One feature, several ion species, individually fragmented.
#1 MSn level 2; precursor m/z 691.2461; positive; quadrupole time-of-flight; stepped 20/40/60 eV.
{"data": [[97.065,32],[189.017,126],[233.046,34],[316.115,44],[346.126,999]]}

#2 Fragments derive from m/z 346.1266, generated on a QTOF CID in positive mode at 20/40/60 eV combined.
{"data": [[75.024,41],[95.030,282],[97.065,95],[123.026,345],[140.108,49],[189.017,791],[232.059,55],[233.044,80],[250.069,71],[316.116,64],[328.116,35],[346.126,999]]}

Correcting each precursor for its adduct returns 345.1194 from 691.2461 as [2M+H]+, 345.1193 from 346.1266 as [M+H]+.
Question: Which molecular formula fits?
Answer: C16H18F3NO4
Question: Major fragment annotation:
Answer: from the [M+H]+ precursor, 316.116 C15H17F3NO3+, 250.069 C10H11F3NO3+, 233.044 C10H8F3O3+, 189.017 C8H4F3O2+, 97.065 C6H9O+
Question: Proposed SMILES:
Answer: O=C(c1ccccc1OC(F)(F)F)N1CCOC2(CCOCC2)C1
